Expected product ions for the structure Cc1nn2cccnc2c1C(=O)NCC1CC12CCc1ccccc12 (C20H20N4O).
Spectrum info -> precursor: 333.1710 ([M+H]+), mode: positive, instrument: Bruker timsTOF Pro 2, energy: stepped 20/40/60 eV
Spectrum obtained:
mzs: [333.1716, 160.0518, 132.0562, 105.0453]
intensities: [0.05, 1.00, 0.06, 0.11]
CCS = 170.0
